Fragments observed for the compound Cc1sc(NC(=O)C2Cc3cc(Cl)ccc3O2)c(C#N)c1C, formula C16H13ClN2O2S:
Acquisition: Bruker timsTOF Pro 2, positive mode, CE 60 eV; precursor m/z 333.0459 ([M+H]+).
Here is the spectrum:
# intense (> 30 %)
125.0158 [C7H6Cl+]
# moderate (5–30 %)
89.0389 [C7H5+] 98.9998 [C5H4Cl+] 102.0463 [C8H6+] 105.0451 119.0611 120.0679 137.0163 [C6H5N2S+] 138.0247 [C6H6N2S+] 151.0332 [C7H7N2S+]
CCS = 177.4
